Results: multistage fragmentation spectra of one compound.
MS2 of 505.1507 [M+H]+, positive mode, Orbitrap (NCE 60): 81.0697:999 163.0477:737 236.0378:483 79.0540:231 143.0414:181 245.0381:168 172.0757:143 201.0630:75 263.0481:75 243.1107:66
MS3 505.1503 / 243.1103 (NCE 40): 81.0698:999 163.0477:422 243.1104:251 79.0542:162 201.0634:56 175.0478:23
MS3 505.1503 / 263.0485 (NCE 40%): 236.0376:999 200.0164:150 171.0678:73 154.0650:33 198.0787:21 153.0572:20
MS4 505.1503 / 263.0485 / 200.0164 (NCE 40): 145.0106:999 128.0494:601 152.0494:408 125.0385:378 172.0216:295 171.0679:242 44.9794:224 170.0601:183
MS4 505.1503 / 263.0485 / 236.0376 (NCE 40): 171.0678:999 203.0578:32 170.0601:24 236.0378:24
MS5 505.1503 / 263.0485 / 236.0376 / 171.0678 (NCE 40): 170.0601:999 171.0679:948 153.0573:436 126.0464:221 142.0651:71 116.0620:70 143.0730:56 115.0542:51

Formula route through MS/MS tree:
C24H24F3N4O3S+, minus C12H10N2O3S gives C12H14F3N2+
C24H24F3N4O3S+, minus C12H13F3N2 gives C12H11N2O3S+, minus CH5NO2 gives C11H6NOS+
C24H24F3N4O3S+, minus C12H13F3N2 gives C12H11N2O3S+, minus CHN gives C11H10NO3S+
1. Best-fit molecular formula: C24H23F3N4O3S
2. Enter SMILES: NC(=O)c1cc(-c2ccc(S(=O)(=O)C3CCC(Nc4ccc(C(F)(F)F)cn4)CC3)cc2)ccn1
3. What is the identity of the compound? CCR6 inhibitor 1
